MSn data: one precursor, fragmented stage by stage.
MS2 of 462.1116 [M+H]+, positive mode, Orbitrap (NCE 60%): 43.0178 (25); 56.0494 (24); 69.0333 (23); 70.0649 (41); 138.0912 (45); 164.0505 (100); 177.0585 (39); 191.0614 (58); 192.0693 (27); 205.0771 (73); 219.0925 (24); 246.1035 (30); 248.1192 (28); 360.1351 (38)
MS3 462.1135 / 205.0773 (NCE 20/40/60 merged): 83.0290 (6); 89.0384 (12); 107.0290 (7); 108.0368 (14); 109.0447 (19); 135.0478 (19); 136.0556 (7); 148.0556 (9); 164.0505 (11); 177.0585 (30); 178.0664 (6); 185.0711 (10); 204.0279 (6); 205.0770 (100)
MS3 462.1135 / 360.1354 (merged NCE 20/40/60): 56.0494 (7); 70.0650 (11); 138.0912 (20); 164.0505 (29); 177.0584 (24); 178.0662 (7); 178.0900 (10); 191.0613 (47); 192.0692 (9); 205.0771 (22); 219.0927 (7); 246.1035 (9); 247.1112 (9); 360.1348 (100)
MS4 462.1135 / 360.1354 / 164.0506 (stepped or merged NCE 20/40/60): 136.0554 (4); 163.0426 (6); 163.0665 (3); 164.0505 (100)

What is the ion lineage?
C21H21FN3O6S+, minus C10H11NO5S gives C11H10FN2O+
C21H21FN3O6S+, minus C3H2O2S gives C18H19FN3O4+
What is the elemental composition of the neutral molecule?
C21H20FN3O6S
Assign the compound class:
Organoheterocyclic compounds > Quinolines and derivatives > Quinoline carboxylic acids
Name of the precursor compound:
Prulifloxacin
Candidate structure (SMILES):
Cc1oc(=O)oc1CN1CCN(c2cc3c(cc2F)c(=O)c(C(=O)O)c2n3C(C)S2)CC1
